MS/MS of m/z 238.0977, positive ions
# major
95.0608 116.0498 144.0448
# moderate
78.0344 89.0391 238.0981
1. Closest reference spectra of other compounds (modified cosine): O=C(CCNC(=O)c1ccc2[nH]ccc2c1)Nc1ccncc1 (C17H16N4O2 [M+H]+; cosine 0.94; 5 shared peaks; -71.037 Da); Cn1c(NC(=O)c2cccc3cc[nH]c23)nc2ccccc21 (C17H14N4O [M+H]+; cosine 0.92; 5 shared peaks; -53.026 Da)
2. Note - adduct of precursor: [M+H]+
3. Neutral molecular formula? C14H11N3O
4. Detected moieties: amide, benzene ring, pyridine, indole
5. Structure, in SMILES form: c1c[nH]c2c(C(=O)Nc3ccncc3)cccc12
6. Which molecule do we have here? N-(pyridin-4-yl)-1H-indole-7-carboxamide
7. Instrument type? Bruker timsTOF Pro 2
8. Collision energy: stepped 20/40/60 eV
9. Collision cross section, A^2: 157.4
